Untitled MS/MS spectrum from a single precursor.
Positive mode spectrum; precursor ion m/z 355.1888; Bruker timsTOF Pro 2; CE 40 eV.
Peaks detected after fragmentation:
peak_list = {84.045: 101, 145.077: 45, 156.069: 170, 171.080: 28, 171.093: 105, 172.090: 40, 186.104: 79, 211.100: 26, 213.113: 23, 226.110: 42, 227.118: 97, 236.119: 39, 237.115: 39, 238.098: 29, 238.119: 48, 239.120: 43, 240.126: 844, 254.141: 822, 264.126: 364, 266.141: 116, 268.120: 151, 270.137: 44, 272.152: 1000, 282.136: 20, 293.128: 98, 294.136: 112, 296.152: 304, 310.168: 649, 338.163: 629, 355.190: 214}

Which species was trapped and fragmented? [M+H]+
What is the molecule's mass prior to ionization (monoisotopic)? 354.1804
Formula, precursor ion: C18H23N6O2+
Assign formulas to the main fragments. 338.163 C18H20N5O2+; 310.168 C17H20N5O+; 296.152 C16H18N5O+; 272.152 C14H18N5O+; 268.120 C14H14N5O+; 264.126 C15H14N5+; 254.141 C14H16N5+; 240.126 C13H14N5+
Interpret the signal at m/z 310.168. C17H20N5O+
Losses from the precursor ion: H3N (ammonia) to 338.163, CH3NO (formamide (or NH3 + CO)) to 310.168, C4H9NO (morpholine) to 268.120
Top-ranked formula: C18H22N6O2
Index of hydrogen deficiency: 11
Identify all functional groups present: amide; aniline nitrogen; benzene ring; indole; morpholine
Assigned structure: O=C(N)CC1CN(c2nnc(-c3cn(C)c4ccccc34)n2C)CCO1
